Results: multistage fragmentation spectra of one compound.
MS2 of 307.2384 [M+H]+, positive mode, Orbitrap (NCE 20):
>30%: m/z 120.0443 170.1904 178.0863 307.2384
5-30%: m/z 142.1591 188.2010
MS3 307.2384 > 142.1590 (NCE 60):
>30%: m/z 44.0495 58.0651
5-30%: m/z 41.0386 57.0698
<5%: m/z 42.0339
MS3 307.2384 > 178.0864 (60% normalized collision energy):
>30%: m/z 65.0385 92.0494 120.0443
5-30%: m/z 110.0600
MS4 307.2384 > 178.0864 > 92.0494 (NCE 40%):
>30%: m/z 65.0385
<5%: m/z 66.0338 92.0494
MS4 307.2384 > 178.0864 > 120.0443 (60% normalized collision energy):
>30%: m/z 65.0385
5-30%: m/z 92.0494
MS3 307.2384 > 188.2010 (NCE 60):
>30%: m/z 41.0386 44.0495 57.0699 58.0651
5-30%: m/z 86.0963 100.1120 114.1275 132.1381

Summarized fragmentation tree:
C18H31N2O2+ -(C9H11NO2)-> C9H20N+
C18H31N2O2+ -(C8H19N)-> C10H12NO2+ -(C4H6O2)-> C6H6N+
C18H31N2O2+ -(C8H19N)-> C10H12NO2+ -(C3H6O)-> C7H6NO+
C18H31N2O2+ -(C7H5NO)-> C11H26NO+
So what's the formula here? C18H30N2O2
Record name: butacaine
Any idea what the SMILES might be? CCCCN(CCCC)CCCOC(=O)c1ccc(N)cc1
